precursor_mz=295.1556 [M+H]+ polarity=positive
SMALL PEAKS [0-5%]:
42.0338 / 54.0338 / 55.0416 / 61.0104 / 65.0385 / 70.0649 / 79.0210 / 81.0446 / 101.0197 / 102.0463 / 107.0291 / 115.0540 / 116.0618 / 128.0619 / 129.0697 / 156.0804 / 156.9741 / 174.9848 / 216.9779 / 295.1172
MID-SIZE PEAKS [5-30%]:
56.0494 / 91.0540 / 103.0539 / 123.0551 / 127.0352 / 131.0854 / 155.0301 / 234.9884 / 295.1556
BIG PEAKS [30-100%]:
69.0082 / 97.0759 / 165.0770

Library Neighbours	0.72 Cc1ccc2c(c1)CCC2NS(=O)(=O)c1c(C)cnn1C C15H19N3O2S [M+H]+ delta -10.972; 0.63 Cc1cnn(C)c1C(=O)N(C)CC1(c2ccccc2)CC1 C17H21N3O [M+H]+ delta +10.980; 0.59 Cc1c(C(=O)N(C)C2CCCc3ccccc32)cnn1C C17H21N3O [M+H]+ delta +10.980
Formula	C17H18N4O
Precursor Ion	C17H19N4O+
Rdbe	11
Smiles	Cc1cnn(C)c1-c1nc(C2(c3ccccc3)CCC2)no1
Instrument	Orbitrap ID-X, MSn scans merged into one pseudo-MS2
Collision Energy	stepped or merged NCE 20/30/40/60
